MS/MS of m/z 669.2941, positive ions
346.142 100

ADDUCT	[2M+Na]+
FORMULA	C20H21NO3
INSTRUMENT	Bruker timsTOF Pro 2
COLLISION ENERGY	60 eV
CCS	264.9
